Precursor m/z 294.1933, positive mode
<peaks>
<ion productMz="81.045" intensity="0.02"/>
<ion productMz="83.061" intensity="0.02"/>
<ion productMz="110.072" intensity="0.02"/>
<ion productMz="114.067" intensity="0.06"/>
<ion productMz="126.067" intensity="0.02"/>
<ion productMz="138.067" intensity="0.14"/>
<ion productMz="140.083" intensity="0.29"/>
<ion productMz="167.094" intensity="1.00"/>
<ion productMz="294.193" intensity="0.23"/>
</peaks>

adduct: [M+H]+
candidate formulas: C12H28N3O3P (-2.7 ppm), C14H23N5O2 (+2.9 ppm), C9H24ClN9 (+5.8 ppm); 9 CHNOPSFCl formulas within 10 ppm
formula: C14H23N5O2
smiles: CC1CCCCN1C(=O)CN1CCn2c(nn(C)c2=O)C1
instrument: Bruker timsTOF Pro 2
collision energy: 20/40/60 eV combined
ccs: 176.4
